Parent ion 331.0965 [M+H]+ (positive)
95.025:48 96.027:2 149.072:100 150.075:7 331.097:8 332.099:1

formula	C16H15ClN4O2
name	3-(3-chloro-2-methoxyphenyl)-5-[1-(cyclopropylmethyl)-1H-pyrazol-4-yl]-1,2,4-oxadiazole
smiles	COc1c(Cl)cccc1-c1noc(-c2cnn(CC3CC3)c2)n1
instrument	Bruker timsTOF Pro 2
collision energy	stepped 20/40/60 eV
ccs	177.1
